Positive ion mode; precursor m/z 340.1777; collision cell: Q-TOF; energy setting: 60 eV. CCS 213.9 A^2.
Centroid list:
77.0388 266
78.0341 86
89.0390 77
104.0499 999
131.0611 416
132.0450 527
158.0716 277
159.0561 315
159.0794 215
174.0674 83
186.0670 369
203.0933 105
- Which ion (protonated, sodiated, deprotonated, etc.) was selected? [M+H]+
- Candidate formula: C18H21N5O2
- Exercise: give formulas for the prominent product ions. 186.0670 C10H8N3O+, 132.0450 C8H6NO+, 104.0499 C7H6N+
- Structural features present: amide, lactam, benzene ring
- What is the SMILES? Cc1cc(-n2cncn2)ccc1C(=O)NC1CCC(=O)NC1C1CC1
